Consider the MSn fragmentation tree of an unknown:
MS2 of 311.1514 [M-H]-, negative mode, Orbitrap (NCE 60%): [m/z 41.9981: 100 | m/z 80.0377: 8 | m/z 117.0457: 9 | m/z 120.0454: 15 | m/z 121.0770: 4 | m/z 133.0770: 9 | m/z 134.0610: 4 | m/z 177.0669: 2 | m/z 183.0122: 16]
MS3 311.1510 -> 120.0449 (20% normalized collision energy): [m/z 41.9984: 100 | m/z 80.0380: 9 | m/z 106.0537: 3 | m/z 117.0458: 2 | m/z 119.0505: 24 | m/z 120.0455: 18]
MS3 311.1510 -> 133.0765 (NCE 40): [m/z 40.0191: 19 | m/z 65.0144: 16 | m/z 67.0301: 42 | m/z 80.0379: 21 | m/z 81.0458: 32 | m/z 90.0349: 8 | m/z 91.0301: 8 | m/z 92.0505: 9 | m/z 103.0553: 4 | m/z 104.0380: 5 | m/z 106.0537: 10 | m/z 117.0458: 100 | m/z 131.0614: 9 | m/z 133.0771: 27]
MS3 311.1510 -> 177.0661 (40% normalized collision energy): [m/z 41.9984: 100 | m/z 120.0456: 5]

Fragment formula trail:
C17H19N4O2- -(C10H13N3O)-> C7H6NO-
C17H19N4O2- -(C9H10N2O2)-> C8H9N2-
C17H19N4O2- -(C8H10N2)-> C9H9N2O2-
Formula: C17H20N4O2
Smiles: CNC(=O)c1cccc(C(=O)N2CCCCC2c2ccn[nH]2)c1
